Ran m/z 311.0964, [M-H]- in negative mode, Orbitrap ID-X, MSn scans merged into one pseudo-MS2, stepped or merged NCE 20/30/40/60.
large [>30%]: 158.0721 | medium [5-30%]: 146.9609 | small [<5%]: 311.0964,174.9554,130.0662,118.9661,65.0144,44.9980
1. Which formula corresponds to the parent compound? C16H16N4OS
2. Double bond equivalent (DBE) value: 11
3. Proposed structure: O=C(NCCn1nc(-c2cccnc2)cc1C)c1ccsc1
